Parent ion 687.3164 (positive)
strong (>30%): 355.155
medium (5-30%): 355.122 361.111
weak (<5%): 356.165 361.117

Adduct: [2M+Na]+
Formula: C17H21FN4O2
Rdbe: 9
Instrument: Bruker timsTOF Pro 2
Collision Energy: 20 eV
Ccs: 248.5
